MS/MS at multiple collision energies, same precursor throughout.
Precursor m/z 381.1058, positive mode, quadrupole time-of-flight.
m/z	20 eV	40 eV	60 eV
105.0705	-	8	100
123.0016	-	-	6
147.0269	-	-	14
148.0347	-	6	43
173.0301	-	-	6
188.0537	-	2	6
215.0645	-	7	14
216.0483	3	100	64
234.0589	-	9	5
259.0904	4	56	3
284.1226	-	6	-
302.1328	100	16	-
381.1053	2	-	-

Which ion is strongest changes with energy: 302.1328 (C16H20N3OS+) at the low end, 105.0705 (C8H9+) at the high end.
What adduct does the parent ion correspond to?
[M+H]+
Peak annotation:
302.1328 C16H20N3OS+; 259.0904 C14H15N2OS+; 216.0483 C12H10NOS+; 215.0645 C12H11N2S+; 105.0705 C8H9+
Assigned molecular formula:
C16H20N4O3S2
Proposed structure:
Cc1ccc(Cc2nc(C(=O)N3CCN(S(N)(=O)=O)CC3)cs2)cc1
